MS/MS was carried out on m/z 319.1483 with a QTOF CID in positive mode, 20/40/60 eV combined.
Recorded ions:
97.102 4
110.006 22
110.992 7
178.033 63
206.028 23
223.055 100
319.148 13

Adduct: [M+H]+
Neutral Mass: 318.1402
Fragments: 223.055 C10H11N2O2S+; 206.028 C10H8NO2S+; 178.033 C9H8NOS+
Formula: C17H22N2O2S
Rdbe: 8
Smiles: Cc1oc(-c2ccsc2)nc1CC(=O)NC1(C)CCCCC1
